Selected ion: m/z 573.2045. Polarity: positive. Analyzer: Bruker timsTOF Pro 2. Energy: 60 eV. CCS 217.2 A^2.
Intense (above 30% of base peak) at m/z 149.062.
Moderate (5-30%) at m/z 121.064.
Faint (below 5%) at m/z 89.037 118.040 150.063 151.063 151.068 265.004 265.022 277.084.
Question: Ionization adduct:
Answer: [2M+H]+
Question: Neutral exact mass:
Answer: 286.0987
Question: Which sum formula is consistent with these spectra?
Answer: C12H18N2O4S
Question: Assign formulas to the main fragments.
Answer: 121.064 C8H9O+, 89.037 C7H5+
Question: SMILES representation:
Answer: COCc1ccc(C(=O)NCCNS(C)(=O)=O)cc1
